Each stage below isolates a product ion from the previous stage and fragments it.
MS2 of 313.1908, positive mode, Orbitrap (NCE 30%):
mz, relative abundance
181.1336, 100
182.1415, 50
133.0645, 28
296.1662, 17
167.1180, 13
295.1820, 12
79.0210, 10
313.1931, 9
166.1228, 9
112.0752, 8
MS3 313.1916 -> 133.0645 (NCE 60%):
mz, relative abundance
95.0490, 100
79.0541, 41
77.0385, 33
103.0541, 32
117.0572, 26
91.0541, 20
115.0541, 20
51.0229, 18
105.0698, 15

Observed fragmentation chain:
C19H25N2O2+ -(C10H16N2O)-> C9H9O+
{"adduct": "[M+H-H2O]+", "formula": "C19H26N2O3", "smiles": "CC1(C)C2OCCCC2C1(N)C(=O)NC1c2ccccc2CC1O"}
